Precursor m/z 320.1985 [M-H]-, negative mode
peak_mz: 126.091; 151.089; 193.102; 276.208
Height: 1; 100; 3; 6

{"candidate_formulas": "C10H27N9OS (-0.5 ppm), C17H27N3O3 (+1.7 ppm), C16H32ClNO3 (-4.0 ppm), C10H24FN9O2 (+6.5 ppm), C12H25F2N7O (-9.6 ppm); 15 CHNOPSFCl formulas within 10 ppm", "formula": "C17H27N3O3", "fragments": "276.208 C16H26N3O-; 151.089 C8H11N2O-", "groups": "carboxylic acid; tertiary amine; piperidine", "smiles": "c1(CN2C(C)CC(C(=O)O)CC2C)noc(C2CCCCC2)n1", "instrument": "Bruker timsTOF Pro 2", "collision_energy": "stepped 20/40/60 eV", "ccs": "185.1"}
